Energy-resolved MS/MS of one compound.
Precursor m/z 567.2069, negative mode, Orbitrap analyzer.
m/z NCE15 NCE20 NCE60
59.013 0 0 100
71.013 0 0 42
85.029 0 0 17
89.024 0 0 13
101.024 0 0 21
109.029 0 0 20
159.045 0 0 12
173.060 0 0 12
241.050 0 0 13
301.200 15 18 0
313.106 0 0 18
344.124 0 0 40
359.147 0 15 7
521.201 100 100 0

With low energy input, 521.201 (C26H33O11-) is the prominent product ion; with high energy input, 59.013 (C2H3O2-) is.
adduct: [M+HCOO]-
formula: C26H34O11
class: Lignan glycosides
smiles: COc1cc(C2c3cc(O)c(OC)cc3CC(COC3OC(CO)C(O)C(O)C3O)C2CO)ccc1O
